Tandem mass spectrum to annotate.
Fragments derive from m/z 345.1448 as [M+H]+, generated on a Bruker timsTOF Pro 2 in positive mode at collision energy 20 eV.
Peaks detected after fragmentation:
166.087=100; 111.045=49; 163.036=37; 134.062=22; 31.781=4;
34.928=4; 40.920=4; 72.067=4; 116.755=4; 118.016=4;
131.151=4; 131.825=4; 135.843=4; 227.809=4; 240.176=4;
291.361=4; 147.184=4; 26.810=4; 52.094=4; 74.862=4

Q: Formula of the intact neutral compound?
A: C18H20N2O5
Q: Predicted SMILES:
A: Cc1cc(C2(NC(=O)c3cccc(CC(=O)O)c3)CCOCC2)on1
